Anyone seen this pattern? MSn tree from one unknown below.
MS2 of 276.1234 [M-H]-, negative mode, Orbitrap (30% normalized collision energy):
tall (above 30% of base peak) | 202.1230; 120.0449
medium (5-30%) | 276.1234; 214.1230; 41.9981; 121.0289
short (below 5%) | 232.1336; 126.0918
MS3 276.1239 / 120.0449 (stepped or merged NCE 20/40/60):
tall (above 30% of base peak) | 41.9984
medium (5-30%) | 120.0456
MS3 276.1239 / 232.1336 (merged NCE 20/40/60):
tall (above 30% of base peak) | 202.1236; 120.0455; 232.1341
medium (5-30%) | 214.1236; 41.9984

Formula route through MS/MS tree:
C15H18NO4-, minus C8H12O3 gives C7H6NO-
C15H18NO4-, minus CO2 gives C14H18NO2-
FORMULA: C15H19NO4
SMILES: O=C(O)c1ccc(C(=O)N2CCCC2CCCO)cc1
